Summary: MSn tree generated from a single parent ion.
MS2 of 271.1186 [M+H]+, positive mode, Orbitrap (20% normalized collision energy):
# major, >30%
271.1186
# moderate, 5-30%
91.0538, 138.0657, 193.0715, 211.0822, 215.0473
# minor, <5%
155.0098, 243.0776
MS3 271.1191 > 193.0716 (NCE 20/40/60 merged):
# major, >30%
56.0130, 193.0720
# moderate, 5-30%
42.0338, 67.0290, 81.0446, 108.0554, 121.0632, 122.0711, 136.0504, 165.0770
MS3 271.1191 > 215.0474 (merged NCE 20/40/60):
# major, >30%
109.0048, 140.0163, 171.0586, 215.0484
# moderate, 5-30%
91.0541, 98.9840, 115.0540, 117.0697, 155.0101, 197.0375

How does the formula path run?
C14H15N4O2+ -(C6H6)-> C8H9N4O2+
Formula	C14H14N4O2
Name	1-Benzyltheobromine
Smiles	Cn1cnc2c1c(=O)n(Cc1ccccc1)c(=O)n2C
